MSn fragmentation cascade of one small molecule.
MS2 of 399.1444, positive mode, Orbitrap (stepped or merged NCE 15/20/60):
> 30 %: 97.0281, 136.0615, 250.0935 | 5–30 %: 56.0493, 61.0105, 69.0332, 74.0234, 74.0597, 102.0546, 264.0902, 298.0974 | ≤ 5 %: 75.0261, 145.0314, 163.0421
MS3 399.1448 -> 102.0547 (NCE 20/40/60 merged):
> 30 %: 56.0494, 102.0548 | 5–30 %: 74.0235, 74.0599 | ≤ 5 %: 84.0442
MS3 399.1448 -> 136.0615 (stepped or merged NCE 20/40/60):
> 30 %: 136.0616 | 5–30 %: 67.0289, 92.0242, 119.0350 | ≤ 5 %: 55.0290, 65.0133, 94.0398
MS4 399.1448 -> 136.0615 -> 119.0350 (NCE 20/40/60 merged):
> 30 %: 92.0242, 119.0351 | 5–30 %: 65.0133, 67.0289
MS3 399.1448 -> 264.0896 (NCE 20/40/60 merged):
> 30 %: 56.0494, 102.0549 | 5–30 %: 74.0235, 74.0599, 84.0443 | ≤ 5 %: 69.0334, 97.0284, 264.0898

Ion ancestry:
C15H23N6O5S+ -(C11H15N5O3S)-> C4H8NO2+
C15H23N6O5S+ -(C10H17NO5S)-> C5H6N5+ -(H3N)-> C5H3N4+
C15H23N6O5S+ -(C5H5N5)-> C10H18NO5S+
adduct	[M]+
formula	C15H23N6O5S+
np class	Carbohydrates; Nucleosides
name	S-adenosyl-L-methionine
smiles	C[S+](CCC(N)C(=O)O)CC1OC(n2cnc3c(N)ncnc32)C(O)C1O
